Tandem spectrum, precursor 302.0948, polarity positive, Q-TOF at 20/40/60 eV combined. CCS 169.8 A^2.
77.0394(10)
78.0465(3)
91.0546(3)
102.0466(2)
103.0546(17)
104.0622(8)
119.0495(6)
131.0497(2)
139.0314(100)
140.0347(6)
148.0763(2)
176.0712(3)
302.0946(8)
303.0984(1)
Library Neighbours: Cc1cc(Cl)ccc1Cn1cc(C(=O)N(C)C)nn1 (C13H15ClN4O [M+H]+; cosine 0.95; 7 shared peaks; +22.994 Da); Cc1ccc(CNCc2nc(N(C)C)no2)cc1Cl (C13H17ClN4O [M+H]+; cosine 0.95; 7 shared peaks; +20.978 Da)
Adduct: [M+H]+
Candidate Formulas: C17H16ClNO2 (+1.9 ppm), C7H14ClF2N7O2 (+3.2 ppm), C8H15N9S2 (-5.5 ppm), C10H12F5N3O2 (+8.5 ppm), C12H13F6NO (-8.7 ppm); 45 CHNOPSFCl formulas within 10 ppm
Formula: C17H16ClNO2
Rdbe: 10
Smiles: Cc1ccc(Cl)cc1CNC(=O)C1COc2ccccc21
